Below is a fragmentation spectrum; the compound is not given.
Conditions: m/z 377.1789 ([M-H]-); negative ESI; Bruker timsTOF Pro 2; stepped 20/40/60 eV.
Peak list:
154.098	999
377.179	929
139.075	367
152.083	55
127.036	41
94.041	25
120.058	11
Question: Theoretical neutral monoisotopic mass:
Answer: 378.1867
Question: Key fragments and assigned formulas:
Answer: 154.098 C7H12N3O-; 152.083 C7H10N3O-; 127.036 C7H5F2-
Question: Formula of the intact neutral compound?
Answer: C19H24F2N4O2
Question: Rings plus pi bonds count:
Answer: 9
Question: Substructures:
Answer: methoxy; urea; benzene ring; piperidine; pyrazole; aryl fluoride
Question: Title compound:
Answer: 3-(2,5-difluorophenyl)-N-[3-(2-methoxyethyl)-1-methyl-1H-pyrazol-5-yl]piperidine-1-carboxamide
Question: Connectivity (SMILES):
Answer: Cn1nc(CCOC)cc1NC(=O)N1CCCC(c2cc(F)ccc2F)C1
